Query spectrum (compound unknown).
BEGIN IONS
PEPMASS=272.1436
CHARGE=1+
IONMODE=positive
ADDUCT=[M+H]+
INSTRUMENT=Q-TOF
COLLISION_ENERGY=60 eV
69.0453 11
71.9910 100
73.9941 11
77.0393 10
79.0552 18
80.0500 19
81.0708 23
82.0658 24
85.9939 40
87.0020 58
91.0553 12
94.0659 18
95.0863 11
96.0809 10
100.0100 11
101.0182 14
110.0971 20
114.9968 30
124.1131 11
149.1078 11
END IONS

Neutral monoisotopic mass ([M+H]+): 272.1436 - 1.0073 = 271.1363 Da
Only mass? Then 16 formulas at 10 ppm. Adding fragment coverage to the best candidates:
C20H17N +0.8 ppm, 38%
C10H15F2N7 +2.3 ppm, 43%
C12H21N3O2S +3.2 ppm, 100%
C10H23FNO4P +5.3 ppm, 40%
The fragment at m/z 87.0020 argues against C10H15F2N7, since only C12H21N3O2S gives a fit, namely C2H3N2S+.
Top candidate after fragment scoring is C12H21N3O2S at +3.2 ppm with RDBE 4.
Main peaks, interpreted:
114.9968 C3H3N2OS+, loss of C9H19NO
110.0971 C7H12N+, loss of C5H10N2O2S
94.0659 C6H8N+, loss of C6H14N2O2S
87.0020 C2H3N2S+, loss of C10H19NO2
85.9939 C2H2N2S+, loss of C10H20NO2
82.0658 C5H8N+, loss of C7H14N2O2S
81.0708 C6H9+, loss of C6H13N3O2S
80.0500 C5H6N+, loss of C7H16N2O2S
79.0552 C6H7+, loss of C6H15N3O2S
Putative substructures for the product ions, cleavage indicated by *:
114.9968 *OCc1nsc(*)n1
87.0020 *c1nsc(*)n1
85.9939 *c1nsc(*)n1
The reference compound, COCc1nsc(N2CCC(O)CC(C)(C)C2)n1, has the formula C12H21N3O2S.
Caveat: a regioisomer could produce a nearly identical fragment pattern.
